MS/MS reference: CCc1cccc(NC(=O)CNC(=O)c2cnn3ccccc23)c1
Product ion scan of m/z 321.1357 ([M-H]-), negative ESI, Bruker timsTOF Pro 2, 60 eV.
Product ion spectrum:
90.035/3 C6H4N-, 102.035/14 C7H4N-, 105.059/27 C7H7N-, 117.046/100 C7H5N2-, 120.082/81 C8H10N-
Collision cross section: 183.6
